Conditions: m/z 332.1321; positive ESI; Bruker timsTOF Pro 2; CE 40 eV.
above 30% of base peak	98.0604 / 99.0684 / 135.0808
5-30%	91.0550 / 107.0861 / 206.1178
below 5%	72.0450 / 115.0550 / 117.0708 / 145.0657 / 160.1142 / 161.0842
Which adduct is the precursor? [M+H]+
Formulas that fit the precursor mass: C18H21NO3S (+1.8 ppm), C8H19F2N7O3S (+3.0 ppm), C13H28Cl2NO2P (+4.1 ppm), C8H16F3N7O4 (+9.8 ppm); 57 CHNOPSFCl formulas within 10 ppm
Formula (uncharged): C18H21NO3S
Substructures: amide, benzene ring
Which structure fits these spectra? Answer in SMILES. Cc1cccc(OC(C)C(=O)NCCS(=O)c2ccccc2)c1
